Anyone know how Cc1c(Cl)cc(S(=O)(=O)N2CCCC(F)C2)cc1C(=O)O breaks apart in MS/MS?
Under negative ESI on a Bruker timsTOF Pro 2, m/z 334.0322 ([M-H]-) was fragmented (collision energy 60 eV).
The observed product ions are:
63.9626 100 O2S-
64.9703 51 HO2S-
82.9607 73
166.0336 62
170.9675 8 C7H4ClOS-
CCS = 173.2
